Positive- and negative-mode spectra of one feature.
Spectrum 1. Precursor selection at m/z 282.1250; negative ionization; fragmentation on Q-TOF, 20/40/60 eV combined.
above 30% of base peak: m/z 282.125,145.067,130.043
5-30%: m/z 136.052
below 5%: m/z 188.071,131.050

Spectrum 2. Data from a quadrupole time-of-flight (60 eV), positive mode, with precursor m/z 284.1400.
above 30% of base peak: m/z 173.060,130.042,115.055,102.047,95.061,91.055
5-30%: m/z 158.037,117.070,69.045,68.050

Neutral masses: 283.1323 from 282.1250 as [M-H]-, 283.1327 from 284.1400 as [M+H]+.
Which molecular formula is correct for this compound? C16H17N3O2. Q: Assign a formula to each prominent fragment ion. from the [M+H]+ precursor, 173.060 C11H9O2+, 115.055 C9H7+, 102.047 C8H6+, 95.061 C5H7N2+, 91.055 C7H7+. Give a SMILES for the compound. CCc1ccc2occ(C(=O)NCCc3cn[nH]c3)c2c1.
